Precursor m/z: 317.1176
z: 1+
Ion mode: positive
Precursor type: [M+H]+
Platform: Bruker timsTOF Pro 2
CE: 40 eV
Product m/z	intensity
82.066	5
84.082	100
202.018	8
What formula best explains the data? C13H20N2O5S
Which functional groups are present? ester, methoxy, secondary amine, sulfonamide, piperidine, furan
Structure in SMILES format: c1(S(=O)(=O)NC2CCNCC2)c(C)oc(C)c1C(=O)OC
